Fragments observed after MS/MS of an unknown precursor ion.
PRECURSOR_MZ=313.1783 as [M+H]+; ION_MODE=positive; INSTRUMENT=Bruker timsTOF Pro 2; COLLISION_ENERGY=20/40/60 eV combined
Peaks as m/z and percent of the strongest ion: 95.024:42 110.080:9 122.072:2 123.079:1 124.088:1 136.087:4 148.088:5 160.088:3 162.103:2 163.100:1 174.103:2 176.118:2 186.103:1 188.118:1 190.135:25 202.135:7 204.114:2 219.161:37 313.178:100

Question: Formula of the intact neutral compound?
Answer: C16H20N6O
Question: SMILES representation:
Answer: O=C(c1cc[nH]n1)N1CC(c2nc(C3CC3)n[nH]2)C(C2CC2)C1
